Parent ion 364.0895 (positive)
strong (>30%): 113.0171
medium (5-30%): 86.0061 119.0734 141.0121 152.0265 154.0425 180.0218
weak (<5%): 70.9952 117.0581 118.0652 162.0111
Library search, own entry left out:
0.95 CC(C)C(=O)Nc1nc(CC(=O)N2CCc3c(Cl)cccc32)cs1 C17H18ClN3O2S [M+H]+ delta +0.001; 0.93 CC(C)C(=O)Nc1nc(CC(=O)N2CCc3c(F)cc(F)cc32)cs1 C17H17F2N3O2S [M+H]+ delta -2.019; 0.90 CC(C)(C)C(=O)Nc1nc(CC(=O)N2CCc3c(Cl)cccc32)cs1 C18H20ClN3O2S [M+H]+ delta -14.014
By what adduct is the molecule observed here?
[M+H]+
Proposed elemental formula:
C17H18ClN3O2S
Any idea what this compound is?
N-{4-[2-(6-chloro-2,3-dihydro-1H-indol-1-yl)-2-oxoethyl]-1,3-thiazol-2-yl}-2-methylpropanamide
Putative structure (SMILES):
CC(C)C(=O)Nc1nc(CC(=O)N2CCc3ccc(Cl)cc32)cs1
Instrument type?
Bruker timsTOF Pro 2
CE:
60 eV
Collision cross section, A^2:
191.3
